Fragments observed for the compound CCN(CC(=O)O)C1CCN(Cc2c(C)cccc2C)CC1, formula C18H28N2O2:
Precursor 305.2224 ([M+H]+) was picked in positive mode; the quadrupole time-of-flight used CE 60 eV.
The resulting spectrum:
# +++, >30%
119.086 [C9H11+] / 91.055 [C7H7+]
# ++, 5-30%
117.070 [C9H9+] / 103.055 [C8H7+] / 104.062 [C8H8+] / 77.039 [C6H5+]
# +, <5%
93.071 [C7H9+] / 115.054 [C9H7+] / 79.054 [C6H7+] / 78.047 [C6H6+]
